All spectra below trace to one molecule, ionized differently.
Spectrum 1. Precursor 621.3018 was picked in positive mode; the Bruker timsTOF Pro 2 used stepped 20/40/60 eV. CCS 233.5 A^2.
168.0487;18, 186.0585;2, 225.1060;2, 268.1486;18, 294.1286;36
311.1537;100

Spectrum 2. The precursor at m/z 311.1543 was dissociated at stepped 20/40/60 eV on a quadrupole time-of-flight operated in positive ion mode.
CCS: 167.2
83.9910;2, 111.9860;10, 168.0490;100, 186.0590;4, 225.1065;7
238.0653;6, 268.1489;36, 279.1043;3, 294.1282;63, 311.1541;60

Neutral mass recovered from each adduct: 310.1473 from 621.3018 as [2M+H]+, 310.1470 from 311.1543 as [M+H]+.
Molecular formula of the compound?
C14H22N4O2S
Which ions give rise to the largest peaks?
from the [M+H]+ precursor, 294.1282 C14H20N3O2S+, 268.1489 C13H22N3OS+, 225.1065 C11H17N2OS+, 168.0490 C8H10NOS+, 111.9860 C4H2NOS+
Best-matching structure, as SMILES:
CC(C)(C)c1nc(C(=O)N2CCCN(C(N)=O)CC2)cs1
What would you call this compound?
4-(2-tert-butyl-1,3-thiazole-4-carbonyl)-1,4-diazepane-1-carboxamide
